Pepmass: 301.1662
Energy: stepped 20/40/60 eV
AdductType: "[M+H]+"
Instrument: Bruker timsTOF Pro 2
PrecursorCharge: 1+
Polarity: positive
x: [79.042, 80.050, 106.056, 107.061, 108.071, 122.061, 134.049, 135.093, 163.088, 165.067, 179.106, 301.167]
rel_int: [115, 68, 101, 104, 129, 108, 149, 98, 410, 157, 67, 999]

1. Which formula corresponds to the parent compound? C16H20N4O2
2. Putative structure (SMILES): CCC(NC(=O)NCc1ccc(OC)nc1)c1ccncc1
3. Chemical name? 3-[(6-methoxypyridin-3-yl)methyl]-1-[1-(pyridin-4-yl)propyl]urea
